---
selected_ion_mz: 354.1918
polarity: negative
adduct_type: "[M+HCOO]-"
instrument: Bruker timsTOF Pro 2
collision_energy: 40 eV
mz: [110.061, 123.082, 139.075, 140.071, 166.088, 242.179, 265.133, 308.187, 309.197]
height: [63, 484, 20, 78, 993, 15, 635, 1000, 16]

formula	C17H27NO4
groups	amide, alcohol, furan
smiles	C1COCCC1C(CCO)NC(=O)c1cc(C(C)C)oc1C
